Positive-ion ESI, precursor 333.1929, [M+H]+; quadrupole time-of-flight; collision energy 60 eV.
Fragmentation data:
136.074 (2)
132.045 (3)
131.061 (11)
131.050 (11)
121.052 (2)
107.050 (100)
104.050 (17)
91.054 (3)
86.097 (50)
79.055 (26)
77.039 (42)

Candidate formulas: C17H24N4O3 (+2.4 ppm), C17H32O2S2 (+3.8 ppm), C11H25N8O2P (+5.5 ppm), C15H23F3N4O (+9.7 ppm); 25 CHNOPSFCl formulas within 10 ppm
Based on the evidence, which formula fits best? C17H24N4O3
What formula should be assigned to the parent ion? C17H25N4O3+
Write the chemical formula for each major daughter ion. 107.050 C7H7O+; 104.050 C7H6N+; 86.097 C5H12N+; 79.055 C6H7+; 77.039 C6H5+
Diagnostic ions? 91.054 = benzyl/tropylium; 77.039 = phenyl
Enter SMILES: COc1ccccc1C(NC(=O)CN(C)C(C)C)c1noc(C)n1
